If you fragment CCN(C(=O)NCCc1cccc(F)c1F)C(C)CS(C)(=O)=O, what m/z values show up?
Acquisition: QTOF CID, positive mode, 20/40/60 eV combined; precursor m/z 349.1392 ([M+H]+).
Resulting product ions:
strong (>30%): 166.0910
medium (5-30%): 72.0823 86.0977 95.0173
weak (<5%): 121.0338 192.0693
